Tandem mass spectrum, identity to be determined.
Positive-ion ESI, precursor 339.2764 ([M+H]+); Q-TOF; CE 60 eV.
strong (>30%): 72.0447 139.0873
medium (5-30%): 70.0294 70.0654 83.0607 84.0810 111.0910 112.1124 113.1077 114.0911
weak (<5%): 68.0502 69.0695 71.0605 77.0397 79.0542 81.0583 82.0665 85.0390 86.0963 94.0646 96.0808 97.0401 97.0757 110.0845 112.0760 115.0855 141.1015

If [M+H]+ is correct, the neutral compound is 339.2764 - 1.0073 = 338.2691 Da.
We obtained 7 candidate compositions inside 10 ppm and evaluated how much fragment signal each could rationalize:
C11H34N10S +0.8 ppm, 33%
C18H34N4O2 +2.8 ppm, 96%
C11H31FN10O +7.4 ppm, 72%
C13H32F2N8 -7.9 ppm, 35%
C23H34N2 -9.1 ppm, 36%
With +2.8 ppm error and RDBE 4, C18H34N4O2 fits the fragments better than the alternatives.
Key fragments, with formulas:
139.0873 C7H11N2O+, loss of C11H24N2O
114.0911 C6H12NO+, loss of C12H23N3O
113.1077 C6H13N2+, loss of C12H22N2O2
112.1124 C7H14N+, loss of C11H21N3O2
84.0810 C5H10N+, loss of C13H25N3O2; tetrahydropyridinium (piperidine type)
72.0447 C3H6NO+, loss of C15H29N3O
70.0294 C3H4NO+, loss of C15H31N3O
Substructures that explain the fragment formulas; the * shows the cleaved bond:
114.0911 *C(=O)N(CC)C(C)C
113.1077 *C(C)N1CCN(*)CC1
84.0810 *N1CCCCC1
72.0447 *C(=O)N(*)CC
Hence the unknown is C(C)(C(=O)N1CCCCC1)N1CCN(C(=O)N(CC)C(C)C)CC1, corresponding to C18H34N4O2.
